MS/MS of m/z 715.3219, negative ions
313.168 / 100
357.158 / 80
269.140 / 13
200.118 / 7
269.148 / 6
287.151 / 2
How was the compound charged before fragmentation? [2M-H]-
Identify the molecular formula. C18H22N4O4
Ion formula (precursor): C36H43N8O8-
Q: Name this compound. 4-[6-cyclopropyl-1-(propan-2-yl)-1H-pyrazolo[3,4-b]pyridine-4-carbonyl]morpholine-2-carboxylic acid
Structure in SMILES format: CC(C)n1ncc2c(C(=O)N3CCOC(C(=O)O)C3)cc(C3CC3)nc21
MS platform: Bruker timsTOF Pro 2
Which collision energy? 60 eV
Collision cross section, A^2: 264.6
